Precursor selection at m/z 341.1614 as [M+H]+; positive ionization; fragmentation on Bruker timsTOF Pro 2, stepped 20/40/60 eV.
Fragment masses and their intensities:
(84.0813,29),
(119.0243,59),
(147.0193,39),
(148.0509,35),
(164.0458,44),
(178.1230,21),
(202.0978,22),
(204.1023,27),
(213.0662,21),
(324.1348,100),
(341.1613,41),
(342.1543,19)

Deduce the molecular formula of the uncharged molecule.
C18H20N4O3
Functional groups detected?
amide, urea, benzene ring, pyridine, piperidine
Inferred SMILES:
NC(=O)c1ccc(NC(=O)N2CCC(Oc3ccccc3)CC2)cn1
Q: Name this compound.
5-[(4-phenoxypiperidine-1-carbonyl)amino]pyridine-2-carboxamide
